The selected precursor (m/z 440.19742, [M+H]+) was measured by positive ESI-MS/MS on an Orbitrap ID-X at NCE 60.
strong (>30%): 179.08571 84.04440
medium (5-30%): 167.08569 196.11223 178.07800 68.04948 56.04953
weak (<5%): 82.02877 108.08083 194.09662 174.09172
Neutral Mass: 439.1896
Precursor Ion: C27H26N3O3+
Fragments: 196.11223 C14H14N+, 179.08571 C14H11+, 178.07800 C14H10+, 167.08569 C13H11+, 84.04440 C4H6NO+, 68.04948 C4H6N+, 56.04953 C3H6N+
Formula: C27H25N3O3
Rdbe: 17
Groups: amide, imide, urea, benzene ring
Smiles: Cc1cccc(N2C(=O)NC(CCC(=O)N3Cc4ccccc4-c4ccccc4C3)C2=O)c1
